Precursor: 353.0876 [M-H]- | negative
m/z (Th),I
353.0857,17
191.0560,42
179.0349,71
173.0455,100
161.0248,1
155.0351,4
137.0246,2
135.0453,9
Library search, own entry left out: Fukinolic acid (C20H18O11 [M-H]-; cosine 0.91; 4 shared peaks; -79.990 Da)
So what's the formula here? C16H18O9
Can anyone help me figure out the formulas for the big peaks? 191.0560 C7H11O6-, 179.0349 C9H7O4-, 173.0455 C7H9O5-, 155.0351 C7H7O4-, 135.0453 C8H7O2-
What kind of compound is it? Organic oxygen compounds > Organooxygen compounds > Alcohols and polyols
NPClassifier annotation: Shikimates and Phenylpropanoids / Phenylpropanoids (C6-C3)
Write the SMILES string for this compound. O=C(C=Cc1ccc(O)c(O)c1)OC1C(O)CC(O)(C(=O)O)CC1O
What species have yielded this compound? Prunus domestica, Morus alba, Cynara cardunculus and others
MS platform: Orbitrap ID-X
Which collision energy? NCE 20
